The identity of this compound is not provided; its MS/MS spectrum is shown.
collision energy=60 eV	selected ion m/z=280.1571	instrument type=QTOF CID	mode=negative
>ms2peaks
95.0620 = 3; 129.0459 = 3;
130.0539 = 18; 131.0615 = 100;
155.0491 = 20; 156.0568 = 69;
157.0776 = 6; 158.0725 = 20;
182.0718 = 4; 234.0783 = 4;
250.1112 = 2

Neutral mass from [M-H]-: 280.1571 + 1.0073 = 281.1644 Da.
Of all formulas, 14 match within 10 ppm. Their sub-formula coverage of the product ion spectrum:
C16H19N5 +1.2 ppm, 95%
C13H20FN5O -2.9 ppm, 60%
C15H24ClN3 -5.3 ppm, 48%
C9H24N5O3P +9.6 ppm, 11%
C16H19N5 was retained as the molecular formula: +1.2 ppm, RDBE 10, best fragment agreement.
Annotated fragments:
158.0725 C9H8N3-, loss of C7H10N2
157.0776 C10H9N2-, loss of C6H9N3
156.0568 C9H6N3-, loss of C7H12N2
131.0615 C8H7N2-, loss of C8H11N3
130.0539 C8H6N2-, loss of C8H12N3
95.0620 C5H7N2-, loss of C11H11N3
Pieces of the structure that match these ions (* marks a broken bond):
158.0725 *Nc1ncnc2ccc(C)cc12
156.0568 *Nc1ncnc2ccc(C)cc12
131.0615 *c1ccc2ncnc(*)c2c1
130.0539 *c1ccc2ncnc(*)c2c1
All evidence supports C16H19N5 with the connectivity Cc1ccc2ncnc(NC(C)c3cn(C)nc3C)c2c1.
